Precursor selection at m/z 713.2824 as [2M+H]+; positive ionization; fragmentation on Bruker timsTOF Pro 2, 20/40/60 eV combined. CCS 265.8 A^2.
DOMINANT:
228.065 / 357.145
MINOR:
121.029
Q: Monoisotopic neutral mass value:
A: 356.1372
Q: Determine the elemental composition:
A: C19H20N2O5
Q: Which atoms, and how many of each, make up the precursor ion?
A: C38H41N4O10+
Q: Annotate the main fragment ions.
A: 357.145 C19H21N2O5+; 228.065 C13H10NO3+
Q: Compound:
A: 1-[4-(5-methylfuran-2-amido)benzoyl]piperidine-4-carboxylic acid
Q: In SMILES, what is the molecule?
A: Cc1ccc(C(=O)Nc2ccc(C(=O)N3CCC(C(=O)O)CC3)cc2)o1
